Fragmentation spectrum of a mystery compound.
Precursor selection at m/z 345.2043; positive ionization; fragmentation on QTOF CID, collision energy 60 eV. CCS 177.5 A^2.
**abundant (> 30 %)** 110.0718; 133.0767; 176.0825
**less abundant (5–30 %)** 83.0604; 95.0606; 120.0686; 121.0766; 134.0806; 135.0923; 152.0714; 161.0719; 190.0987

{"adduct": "[M+H]+", "neutral_mass": "344.1961", "precursor_ion": "C17H25N6O2+", "fragments": "176.0825 C9H10N3O+; 161.0719 C9H9N2O+; 152.0714 C8H10NO2+; 133.0767 C8H9N2+; 110.0718 C5H8N3+", "formula": "C17H24N6O2", "groups": "amide; lactam; imidazole; pyrazole", "smiles": "CCN1C(=O)CCC(C(=O)N(C)c2ccn(C)n2)C1c1nccn1C"}
